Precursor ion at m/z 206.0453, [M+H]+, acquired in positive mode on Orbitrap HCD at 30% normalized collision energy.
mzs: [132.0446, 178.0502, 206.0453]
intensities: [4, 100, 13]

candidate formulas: C5H10F3NO2S (-2.0 ppm), C10H7NO4 (+2.5 ppm), C7H8FNO5 (-3.1 ppm); 4 CHNOPSFCl formulas within 5 ppm
formula: C10H7NO4
class: Organoheterocyclic compounds > Quinolines and derivatives > Quinoline carboxylic acids
smiles: O=C(O)c1cc(=O)c2cccc(O)c2[nH]1
name: Xanthurenic acid
